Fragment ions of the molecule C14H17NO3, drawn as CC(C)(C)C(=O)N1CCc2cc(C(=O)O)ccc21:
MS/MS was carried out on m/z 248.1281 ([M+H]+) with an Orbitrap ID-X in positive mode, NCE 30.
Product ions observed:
Abundant, 30-100%:
57.0696 [C4H9+]
Less abundant, 5-30%:
120.0805 [C8H10N+] / 146.0598 [C9H8NO+] / 164.0705 [C9H10NO2+] / 248.1281 [C14H18NO3+]
Low abundance, 0-5%:
105.0332 [C7H5O+]
